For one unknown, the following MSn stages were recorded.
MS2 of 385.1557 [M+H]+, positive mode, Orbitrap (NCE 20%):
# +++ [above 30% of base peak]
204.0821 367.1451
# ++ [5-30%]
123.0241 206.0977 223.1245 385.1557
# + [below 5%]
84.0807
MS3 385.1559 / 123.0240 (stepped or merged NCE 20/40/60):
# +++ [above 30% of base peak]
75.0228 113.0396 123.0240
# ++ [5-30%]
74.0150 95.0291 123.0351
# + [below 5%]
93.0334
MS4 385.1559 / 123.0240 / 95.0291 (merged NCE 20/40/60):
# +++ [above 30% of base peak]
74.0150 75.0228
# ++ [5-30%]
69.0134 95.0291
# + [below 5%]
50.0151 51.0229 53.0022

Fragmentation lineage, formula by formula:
C21H22FN2O4+, minus C14H18N2O3 gives C7H4FO+, minus CO gives C6H4F+
formula	C21H21FN2O4
smiles	O=C(Cc1cccc(C(=O)O)c1)NC1CCN(C(=O)c2ccccc2F)CC1
